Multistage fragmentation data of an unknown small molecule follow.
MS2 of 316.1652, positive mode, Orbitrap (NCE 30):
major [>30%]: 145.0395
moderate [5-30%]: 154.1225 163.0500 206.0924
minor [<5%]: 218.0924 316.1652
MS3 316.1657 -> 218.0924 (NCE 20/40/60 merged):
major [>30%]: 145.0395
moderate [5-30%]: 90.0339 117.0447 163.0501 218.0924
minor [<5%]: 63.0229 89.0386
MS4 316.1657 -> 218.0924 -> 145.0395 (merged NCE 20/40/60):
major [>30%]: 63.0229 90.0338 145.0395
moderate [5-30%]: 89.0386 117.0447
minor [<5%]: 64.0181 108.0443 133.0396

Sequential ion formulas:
C17H22N3O3+ -(C6H10O)-> C11H12N3O2+ -(C3H7NO)-> C8H5N2O+
State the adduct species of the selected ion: [M+H]+
What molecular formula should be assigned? C17H21N3O3
Inferred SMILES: O=C(c1ccc2cccnn12)N1CCOC2(CCOCC2)CC1
